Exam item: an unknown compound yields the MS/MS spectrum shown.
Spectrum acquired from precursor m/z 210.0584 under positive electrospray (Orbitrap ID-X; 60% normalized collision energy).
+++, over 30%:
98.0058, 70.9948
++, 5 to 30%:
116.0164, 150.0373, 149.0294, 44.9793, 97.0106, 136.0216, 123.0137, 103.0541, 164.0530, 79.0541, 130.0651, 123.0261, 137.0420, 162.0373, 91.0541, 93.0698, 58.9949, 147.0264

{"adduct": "[M+H]+", "formula": "C10H11NO2S", "smiles": "O=C(O)C1C2CCC1(c1cscn1)C2"}
